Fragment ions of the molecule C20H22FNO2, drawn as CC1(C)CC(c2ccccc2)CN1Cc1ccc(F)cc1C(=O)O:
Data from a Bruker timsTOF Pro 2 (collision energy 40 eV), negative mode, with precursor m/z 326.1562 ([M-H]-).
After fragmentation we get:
95.029;11 [C6H4F-]|117.071;100 [C9H9-]|145.104;27|152.028;3 [C8H5FO2-]|164.088;6 [C10H11FN-]|192.091;2
226.102;7 [C15H13FN-]
Ion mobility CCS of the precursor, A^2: 180.7
